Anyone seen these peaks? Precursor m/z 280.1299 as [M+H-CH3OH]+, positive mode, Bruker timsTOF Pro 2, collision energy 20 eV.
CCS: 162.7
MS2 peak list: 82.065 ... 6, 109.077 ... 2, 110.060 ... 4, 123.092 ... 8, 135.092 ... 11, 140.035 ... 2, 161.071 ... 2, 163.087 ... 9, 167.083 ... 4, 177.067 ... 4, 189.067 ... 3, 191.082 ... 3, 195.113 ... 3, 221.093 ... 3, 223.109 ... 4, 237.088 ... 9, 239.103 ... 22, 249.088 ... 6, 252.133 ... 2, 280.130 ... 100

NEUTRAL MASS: 311.1481
PRECURSOR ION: C13H18N3O4+
FRAGMENTS: 239.103 C11H15N2O4+; 237.088 C11H13N2O4+; 135.092 C8H11N2+
FORMULA: C14H21N3O5
RDBE: 6
GROUPS: amide, methoxy, pyrrolidine
SMILES: CNC(=O)C1(COC)CCCN1C(=O)c1cc(COC)on1
